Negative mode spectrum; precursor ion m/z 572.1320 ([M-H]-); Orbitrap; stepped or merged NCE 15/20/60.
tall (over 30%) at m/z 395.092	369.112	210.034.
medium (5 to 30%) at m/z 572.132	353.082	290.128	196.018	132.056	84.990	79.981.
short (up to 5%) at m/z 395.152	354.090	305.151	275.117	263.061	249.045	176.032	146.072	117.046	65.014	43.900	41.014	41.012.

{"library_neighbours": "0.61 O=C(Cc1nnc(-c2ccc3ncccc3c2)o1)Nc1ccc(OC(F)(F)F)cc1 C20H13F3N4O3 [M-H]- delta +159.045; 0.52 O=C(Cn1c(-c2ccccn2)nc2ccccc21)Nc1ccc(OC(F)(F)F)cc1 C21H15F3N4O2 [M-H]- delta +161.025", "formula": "C25H22F3N7O4S", "precursor_ion": "C25H21F3N7O4S-", "smiles": "CN(c1ccc(NC(=O)Nc2ccc(OC(F)(F)F)cc2)cc1)c1ccnc(Nc2cccc(S(N)(=O)=O)c2)n1"}
